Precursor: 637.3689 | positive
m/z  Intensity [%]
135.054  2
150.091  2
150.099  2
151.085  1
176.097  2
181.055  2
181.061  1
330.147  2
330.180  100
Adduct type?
[2M+Na]+
Predicted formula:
C16H25N3O3
In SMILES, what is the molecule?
COCCN1CCN(Cc2c(C)cc(OC)nc2C)CC1=O
Instrument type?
Bruker timsTOF Pro 2
CE:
60 eV
CCS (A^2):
252.6
